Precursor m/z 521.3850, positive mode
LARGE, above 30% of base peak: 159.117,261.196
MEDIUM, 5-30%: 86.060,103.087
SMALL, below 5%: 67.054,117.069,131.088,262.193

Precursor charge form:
[2M+H]+
Which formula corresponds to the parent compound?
C16H24N2O
Give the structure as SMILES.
CC(CN)C(=O)NC(C)c1ccc2c(c1)CCCC2
Instrument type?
Bruker timsTOF Pro 2
CE:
stepped 20/40/60 eV
CCS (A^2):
234.4
